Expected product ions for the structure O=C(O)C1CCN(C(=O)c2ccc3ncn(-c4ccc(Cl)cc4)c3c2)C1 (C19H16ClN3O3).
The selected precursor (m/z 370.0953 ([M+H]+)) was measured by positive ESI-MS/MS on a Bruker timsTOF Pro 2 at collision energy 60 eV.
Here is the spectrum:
strong (>30%): 200.0267 227.0378 [C13H8ClN2+] 228.0457
medium (5-30%): 92.0499 192.0690 [C13H8N2+] 193.0755 [C13H9N2+] 194.0850 221.0732 255.0366 257.0487 [C14H10ClN2O+] 284.0592 [C15H11ClN3O+]
weak (<5%): 165.0577 166.0655 298.0749 [C16H13ClN3O+] 324.0906 [C18H15ClN3O+] 370.0975 [C19H17ClN3O3+]
CCS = 191.8
